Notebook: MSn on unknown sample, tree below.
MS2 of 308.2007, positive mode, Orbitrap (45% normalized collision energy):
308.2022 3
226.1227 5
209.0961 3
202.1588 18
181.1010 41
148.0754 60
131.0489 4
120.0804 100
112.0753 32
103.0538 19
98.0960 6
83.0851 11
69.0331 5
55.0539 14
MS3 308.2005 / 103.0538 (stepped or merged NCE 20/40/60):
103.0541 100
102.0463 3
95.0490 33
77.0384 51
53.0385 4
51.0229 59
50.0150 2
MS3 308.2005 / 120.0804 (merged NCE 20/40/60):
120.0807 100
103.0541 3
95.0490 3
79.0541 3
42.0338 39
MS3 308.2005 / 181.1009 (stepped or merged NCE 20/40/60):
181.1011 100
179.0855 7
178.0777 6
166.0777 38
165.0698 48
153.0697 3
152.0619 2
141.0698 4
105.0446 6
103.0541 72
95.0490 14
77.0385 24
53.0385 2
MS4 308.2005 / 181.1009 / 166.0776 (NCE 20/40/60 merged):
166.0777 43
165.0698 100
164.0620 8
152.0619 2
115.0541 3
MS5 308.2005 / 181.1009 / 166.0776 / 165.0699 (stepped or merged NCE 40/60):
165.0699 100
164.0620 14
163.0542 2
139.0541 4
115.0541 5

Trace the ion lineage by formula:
C21H26NO+, minus C13H19NO gives C8H7+
C21H26NO+, minus C13H16O gives C8H10N+
C21H26NO+, minus C7H13NO gives C14H13+, minus CH3 gives C13H10+, minus H gives C13H9+
1. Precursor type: [M+H]+
2. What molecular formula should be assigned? C21H25NO
3. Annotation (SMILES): CC(C(=O)NC1CCCCC1)(c1ccccc1)c1ccccc1
